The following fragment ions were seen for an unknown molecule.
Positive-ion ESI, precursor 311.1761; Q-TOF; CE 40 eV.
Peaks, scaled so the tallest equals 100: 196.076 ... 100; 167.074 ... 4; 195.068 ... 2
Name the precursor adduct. [M+H]+
What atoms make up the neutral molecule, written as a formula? C19H22N2O2
Identify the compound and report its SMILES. O=C(NCCC1CCCO1)c1ccccc1Nc1ccccc1
